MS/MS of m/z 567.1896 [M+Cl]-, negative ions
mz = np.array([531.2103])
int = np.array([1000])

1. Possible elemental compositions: C21H29ClF4N10 (+0.1 ppm), C29H27F3N6O (+0.7 ppm), C20H41N2O10PS (-3.3 ppm); 204 CHNOPSFCl formulas within 5 ppm
2. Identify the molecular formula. C29H27F3N6O
3. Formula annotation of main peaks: 531.2103 C29H26F3N6O-
4. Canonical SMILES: Cc1ccc(C(=O)Nc2ccc(CN3CCN(C)CC3)c(C(F)(F)F)c2)cc1C#Cc1cnc2[nH]ncc2c1
5. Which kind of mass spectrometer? Orbitrap ID-X
6. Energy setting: NCE 20
